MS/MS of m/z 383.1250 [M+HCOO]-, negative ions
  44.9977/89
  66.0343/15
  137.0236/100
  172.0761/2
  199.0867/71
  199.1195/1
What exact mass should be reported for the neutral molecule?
338.1267
Molecular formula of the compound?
C19H18N2O4
Which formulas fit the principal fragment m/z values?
66.0343 C4H4N-; 44.9977 CHO2-
Total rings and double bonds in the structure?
12
Which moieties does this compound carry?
urea, benzene ring, alkyne
Top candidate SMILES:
Cc1ccccc1NC(=O)NCC#CCOc1ccc2c(c1)OCO2
Instrument:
Orbitrap ID-X
CE:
NCE 15%
